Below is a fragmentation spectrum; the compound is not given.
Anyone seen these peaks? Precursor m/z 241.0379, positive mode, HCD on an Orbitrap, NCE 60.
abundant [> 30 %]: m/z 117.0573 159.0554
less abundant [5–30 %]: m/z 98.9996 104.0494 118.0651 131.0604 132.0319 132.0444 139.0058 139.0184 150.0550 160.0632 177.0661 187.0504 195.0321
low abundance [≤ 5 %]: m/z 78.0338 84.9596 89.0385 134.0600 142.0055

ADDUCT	[M+H]+
PRECURSOR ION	C10H10ClN2O3+
FRAGMENTS	159.0554 C9H7N2O+; 139.0058 C6H4ClN2+; 117.0573 C8H7N+
FORMULA	C10H9ClN2O3
RDBE	7
SMILES	O=C(O)c1ccc(Cl)c(N2CCNC2=O)c1
